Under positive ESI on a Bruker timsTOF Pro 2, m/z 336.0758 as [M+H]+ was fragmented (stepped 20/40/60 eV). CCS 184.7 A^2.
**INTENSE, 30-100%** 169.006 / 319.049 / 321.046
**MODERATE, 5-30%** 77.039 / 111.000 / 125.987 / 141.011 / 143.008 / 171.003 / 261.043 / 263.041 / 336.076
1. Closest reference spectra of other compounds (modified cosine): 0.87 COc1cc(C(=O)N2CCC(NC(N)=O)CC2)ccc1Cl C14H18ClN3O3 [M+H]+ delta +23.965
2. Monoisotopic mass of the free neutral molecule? 335.0673
3. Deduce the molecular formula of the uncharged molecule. C15H14ClN3O4
4. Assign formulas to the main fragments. 319.049 C15H12ClN2O4+, 261.043 C13H10ClN2O2+, 169.006 C8H6ClO2+, 141.011 C7H6ClO+, 111.000 C6H4Cl+
5. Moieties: amide; methoxy; benzene ring; pyridine; aryl chloride
6. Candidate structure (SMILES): c1(NC(=O)c2cc(Cl)cc(OC)c2)cnc(OC)c(C(N)=O)c1
7. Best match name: 5-(3-chloro-5-methoxybenzamido)-2-methoxypyridine-3-carboxamide
